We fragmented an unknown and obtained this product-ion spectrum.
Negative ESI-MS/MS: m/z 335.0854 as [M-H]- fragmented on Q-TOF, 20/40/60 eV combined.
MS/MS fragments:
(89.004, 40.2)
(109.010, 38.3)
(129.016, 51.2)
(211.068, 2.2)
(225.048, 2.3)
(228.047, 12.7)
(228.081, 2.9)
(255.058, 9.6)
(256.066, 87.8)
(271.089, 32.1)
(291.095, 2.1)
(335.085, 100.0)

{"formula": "C16H14F2N2O4", "smiles": "COC(=O)N(C)c1ccc(NC(=O)c2c(F)ccc(O)c2F)cc1"}
